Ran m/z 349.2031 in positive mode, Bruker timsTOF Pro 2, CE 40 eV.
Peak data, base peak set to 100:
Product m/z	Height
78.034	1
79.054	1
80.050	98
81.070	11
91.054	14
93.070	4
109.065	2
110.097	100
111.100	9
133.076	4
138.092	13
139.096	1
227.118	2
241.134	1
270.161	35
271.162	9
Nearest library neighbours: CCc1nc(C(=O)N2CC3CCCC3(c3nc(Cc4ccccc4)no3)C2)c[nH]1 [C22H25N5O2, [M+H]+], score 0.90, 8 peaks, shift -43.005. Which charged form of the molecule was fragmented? [M+H]+. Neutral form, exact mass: 348.1950. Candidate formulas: C21H24N4O (+2.3 ppm), C17H32O5S (-3.5 ppm), C17H30ClFN2O2 (-6.2 ppm), C10H24N10O4 (-6.8 ppm), C14H29N4O4P (+9.1 ppm); 33 CHNOPSFCl formulas within 10 ppm. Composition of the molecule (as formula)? C21H24N4O. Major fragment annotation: 270.161 C16H20N3O+, 110.097 C7H12N+, 91.054 C7H7+, 81.070 C6H9+, 80.050 C5H6N+. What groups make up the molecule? tertiary amine, benzene ring, pyrrolidine. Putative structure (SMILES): C12CCCC1(c1nc(Cc3ccccc3)no1)CN(Cc1cc[nH]c1)C2.
